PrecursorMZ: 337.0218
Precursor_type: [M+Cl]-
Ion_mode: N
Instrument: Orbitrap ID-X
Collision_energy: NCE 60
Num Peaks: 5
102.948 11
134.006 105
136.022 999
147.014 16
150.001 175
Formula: C15H11FN2O2S
Precursor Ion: C15H11ClFN2O2S-
Rdbe: 11
Smiles: O=C(Cn1c(=O)sc2ccccc21)Nc1cccc(F)c1
